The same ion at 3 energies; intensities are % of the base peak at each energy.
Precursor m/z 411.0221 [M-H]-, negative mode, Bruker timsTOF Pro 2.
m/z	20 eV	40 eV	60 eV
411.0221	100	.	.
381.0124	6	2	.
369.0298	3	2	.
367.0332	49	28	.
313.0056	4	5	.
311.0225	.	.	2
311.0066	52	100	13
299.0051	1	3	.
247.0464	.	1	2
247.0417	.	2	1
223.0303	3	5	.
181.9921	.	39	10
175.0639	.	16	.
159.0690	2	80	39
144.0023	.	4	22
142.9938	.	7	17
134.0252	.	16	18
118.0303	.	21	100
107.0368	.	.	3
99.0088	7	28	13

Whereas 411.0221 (C17H13ClFN2O5S-) is the most intense fragment under gentle conditions, 118.0303 (C7H4NO-) prevails under harsh ones.
What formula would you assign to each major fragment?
367.0332 C16H13ClFN2O3S-, 311.0066 C13H9ClFN2O2S-, 181.9921 C7H4NO3S-, 144.0023 C6H4ClFN-, 118.0303 C7H4NO-, 99.0088 C4H3O3-
Best-fit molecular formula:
C17H14ClFN2O5S
Tentative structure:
O=C(O)C1CC(=O)N(c2ccc(S(=O)(=O)Nc3cccc(Cl)c3F)cc2)C1
What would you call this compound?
1-{4-[(3-chloro-2-fluorophenyl)sulfamoyl]phenyl}-5-oxopyrrolidine-3-carboxylic acid
